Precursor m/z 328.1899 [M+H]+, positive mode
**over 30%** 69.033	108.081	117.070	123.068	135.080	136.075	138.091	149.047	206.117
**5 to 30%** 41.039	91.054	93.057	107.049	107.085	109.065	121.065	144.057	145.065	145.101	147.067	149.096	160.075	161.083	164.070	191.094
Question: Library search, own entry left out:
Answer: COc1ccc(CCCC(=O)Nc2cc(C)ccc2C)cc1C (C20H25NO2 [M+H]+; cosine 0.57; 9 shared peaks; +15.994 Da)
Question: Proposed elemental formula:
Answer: C20H25NO3
Question: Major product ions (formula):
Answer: 149.047 C8H7NO2+, 138.091 C8H12NO+, 135.080 C9H11O+, 123.068 C7H9NO+, 69.033 C4H5O+
Question: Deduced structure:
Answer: CCc1ccc(OCCCC(=O)Nc2cc(C)ccc2OC)cc1
Question: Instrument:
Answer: Orbitrap ID-X
Question: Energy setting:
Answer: NCE 60
